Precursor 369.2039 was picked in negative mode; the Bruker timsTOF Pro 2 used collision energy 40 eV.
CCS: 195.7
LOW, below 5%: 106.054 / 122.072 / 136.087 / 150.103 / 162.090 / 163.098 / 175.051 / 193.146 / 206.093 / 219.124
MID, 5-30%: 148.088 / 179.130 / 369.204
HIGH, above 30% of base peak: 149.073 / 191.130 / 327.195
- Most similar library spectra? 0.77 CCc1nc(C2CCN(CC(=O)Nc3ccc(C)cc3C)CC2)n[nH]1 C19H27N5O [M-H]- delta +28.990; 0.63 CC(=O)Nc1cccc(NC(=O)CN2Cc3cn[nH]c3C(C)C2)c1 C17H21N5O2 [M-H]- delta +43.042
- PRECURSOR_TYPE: [M-H]-
- So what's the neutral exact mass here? 370.2117
- Which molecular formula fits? C19H26N6O2
- Resolved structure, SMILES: CCc1nc(C2CCN(CC(=O)Nc3ccc(NC(C)=O)cc3)CC2)n[nH]1
- Title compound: N-(4-acetamidophenyl)-2-[4-(5-ethyl-1H-1,2,4-triazol-3-yl)piperidin-1-yl]acetamide
